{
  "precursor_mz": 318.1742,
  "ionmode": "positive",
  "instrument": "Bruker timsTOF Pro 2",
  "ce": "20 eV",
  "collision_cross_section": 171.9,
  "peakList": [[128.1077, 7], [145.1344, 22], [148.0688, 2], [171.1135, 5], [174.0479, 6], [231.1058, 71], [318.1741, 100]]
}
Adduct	[M+H]+
Formula	C13H21F2N5O2
Smiles	CC(CNC(=O)Nc1ccn(CC(F)F)n1)N1CCOCC1
